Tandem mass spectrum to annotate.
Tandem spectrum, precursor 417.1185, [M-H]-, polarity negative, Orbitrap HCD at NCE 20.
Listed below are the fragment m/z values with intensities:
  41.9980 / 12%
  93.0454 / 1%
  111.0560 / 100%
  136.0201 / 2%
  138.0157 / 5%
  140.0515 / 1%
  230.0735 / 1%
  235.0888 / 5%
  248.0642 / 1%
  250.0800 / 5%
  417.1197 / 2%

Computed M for [M-H]-: 417.1185 + 1.0073 = 418.1258
Taking C20H17F3N4O3 from the 112 candidates at 5 ppm (+1.2 ppm error, RDBE 13).
Can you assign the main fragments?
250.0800 C12H10F2N3O-, loss of C8H6FNO2
235.0888 C12H12FN2O2-, loss of C8H4F2N2O
111.0560 C5H7N2O-, loss of C15H9F3N2O2
41.9980 CNO-, loss of C19H16F3N3O2; cyanate
Substructures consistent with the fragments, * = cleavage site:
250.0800 *N1CCCC1c1nc(-c2ccc(F)cc2F)no1
235.0888 *C1CCCN1C(=O)Nc1ccc(OC)c(F)c1
111.0560 *NC(=O)N1CCCC1*
Output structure COc1ccc(NC(=O)N2CCCC2c2nc(-c3ccc(F)cc3F)no2)cc1F, formula C20H17F3N4O3.
